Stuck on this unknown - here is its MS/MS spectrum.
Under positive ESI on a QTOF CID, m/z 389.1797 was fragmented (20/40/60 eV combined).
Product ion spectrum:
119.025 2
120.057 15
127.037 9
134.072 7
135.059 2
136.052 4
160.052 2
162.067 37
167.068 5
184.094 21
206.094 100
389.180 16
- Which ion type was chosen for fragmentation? [M+H]+
- Assign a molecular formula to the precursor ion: C20H23F2N4O2+
- Label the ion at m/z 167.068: C10H9F2+
- What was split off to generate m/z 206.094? C10H11F2N
- Composition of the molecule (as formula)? C20H22F2N4O2
- Anyone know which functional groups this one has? aniline nitrogen; urea; benzene ring; pyridine; morpholine; aryl fluoride
- Give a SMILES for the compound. C1C(Cc2ccc(F)cc2F)CN1C(=O)Nc1cccnc1N1CCOCC1
